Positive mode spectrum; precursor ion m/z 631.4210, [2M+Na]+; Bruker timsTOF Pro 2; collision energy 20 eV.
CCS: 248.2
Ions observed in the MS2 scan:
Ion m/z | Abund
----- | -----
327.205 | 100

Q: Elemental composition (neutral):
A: C18H28N2O2
